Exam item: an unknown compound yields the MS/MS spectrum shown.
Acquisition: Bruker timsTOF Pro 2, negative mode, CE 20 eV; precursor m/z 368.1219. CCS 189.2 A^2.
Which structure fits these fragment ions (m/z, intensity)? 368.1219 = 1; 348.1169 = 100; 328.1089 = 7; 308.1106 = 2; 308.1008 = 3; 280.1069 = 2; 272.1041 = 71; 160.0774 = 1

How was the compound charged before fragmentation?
[M-H]-
Suggest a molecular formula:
C17H18F3N3O3
Annotated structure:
C1C(c2cccc(O)c2)OCCN1C(=O)c1cnn(CCC(F)(F)F)c1
